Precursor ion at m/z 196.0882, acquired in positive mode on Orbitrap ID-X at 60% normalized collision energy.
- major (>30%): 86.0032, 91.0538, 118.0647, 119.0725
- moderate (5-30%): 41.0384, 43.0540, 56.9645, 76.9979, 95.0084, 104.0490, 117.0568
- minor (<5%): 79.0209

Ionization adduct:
[M+H-H2O]+
Fragment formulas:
119.0725 C8H9N+, 118.0647 C8H8N+, 91.0538 C7H7+
Notable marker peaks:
91.0538 = benzyl/tropylium
Give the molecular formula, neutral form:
C11H16ClNO
Chemical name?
Clorprenaline
Inferred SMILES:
CC(C)NCC(O)c1ccccc1Cl
